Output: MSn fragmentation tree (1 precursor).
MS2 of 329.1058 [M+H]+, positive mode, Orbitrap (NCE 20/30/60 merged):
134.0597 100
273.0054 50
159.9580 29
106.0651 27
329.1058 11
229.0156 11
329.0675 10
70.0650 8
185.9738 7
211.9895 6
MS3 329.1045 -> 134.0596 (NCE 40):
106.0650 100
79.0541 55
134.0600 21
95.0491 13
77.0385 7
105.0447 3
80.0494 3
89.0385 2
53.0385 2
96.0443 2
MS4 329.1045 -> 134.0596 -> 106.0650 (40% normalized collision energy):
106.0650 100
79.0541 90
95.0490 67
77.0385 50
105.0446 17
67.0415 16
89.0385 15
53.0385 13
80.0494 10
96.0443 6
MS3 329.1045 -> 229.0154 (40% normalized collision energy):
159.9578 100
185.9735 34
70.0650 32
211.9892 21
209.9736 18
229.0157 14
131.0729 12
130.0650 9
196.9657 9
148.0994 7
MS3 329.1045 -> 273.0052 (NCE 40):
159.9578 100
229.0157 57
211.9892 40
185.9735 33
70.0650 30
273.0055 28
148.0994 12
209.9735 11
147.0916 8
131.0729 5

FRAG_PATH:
C18H18ClN2O2+ -(C10H10ClNO)-> C8H8NO+ -(CO)-> C7H8N+
{"formula": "C18H17ClN2O2", "smiles": "Cc1cc(N)ccc1C(=O)N1CCCC(=O)c2cc(Cl)ccc21"}
